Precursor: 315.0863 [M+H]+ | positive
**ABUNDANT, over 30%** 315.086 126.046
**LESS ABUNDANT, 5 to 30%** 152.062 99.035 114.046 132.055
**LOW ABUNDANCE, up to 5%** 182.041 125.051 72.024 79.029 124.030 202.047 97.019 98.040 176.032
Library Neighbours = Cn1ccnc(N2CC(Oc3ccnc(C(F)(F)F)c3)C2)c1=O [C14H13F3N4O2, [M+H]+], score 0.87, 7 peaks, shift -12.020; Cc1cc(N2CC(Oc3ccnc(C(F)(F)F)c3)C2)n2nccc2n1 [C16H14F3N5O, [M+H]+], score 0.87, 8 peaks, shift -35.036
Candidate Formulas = C13H10F4N4O (-0.2 ppm), C10H20ClFN4S2 (-3.7 ppm), C10H11FN6O5 (+4.9 ppm); 36 CHNOPSFCl formulas within 5 ppm
Formula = C13H10F4N4O
Fragments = 182.041 C9H6F2NO+, 152.062 C7H7FN3+, 132.055 C7H6N3+, 126.046 C5H5FN3+, 114.046 C4H5FN3+, 99.035 C4H4FN2+
Rdbe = 9
Smiles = Fc1cncnc1N1CC(Oc2ccnc(C(F)(F)F)c2)C1
Instrument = Orbitrap ID-X
Collision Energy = NCE 20/45/60 merged
